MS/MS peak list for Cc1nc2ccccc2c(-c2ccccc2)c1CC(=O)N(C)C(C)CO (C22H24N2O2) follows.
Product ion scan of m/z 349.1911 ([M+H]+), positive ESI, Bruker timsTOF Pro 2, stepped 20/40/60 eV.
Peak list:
115.0549 = 2 / 217.0896 = 20 [C16H11N+] / 230.0973 = 8 [C17H12N+] / 231.1050 = 9 [C17H13N+] / 232.1130 = 69 [C17H14N+] / 260.1078 = 18 [C18H14NO+] / 331.1812 = 2 [C22H23N2O+] / 349.1927 = 100 [C22H25N2O2+]
Ion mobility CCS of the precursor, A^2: 184.1
